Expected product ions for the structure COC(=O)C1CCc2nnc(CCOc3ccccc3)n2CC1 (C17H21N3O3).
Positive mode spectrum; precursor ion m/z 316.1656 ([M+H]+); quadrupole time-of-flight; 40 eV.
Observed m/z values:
+++ [over 30%]: 136.0876 137.0953 162.1032 164.1189 222.1243 | ++ [5 to 30%]: 122.0718 150.1029 190.0982 256.1451 316.1665 | + [up to 5%]: 108.0564 134.0722
CCS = 177.2
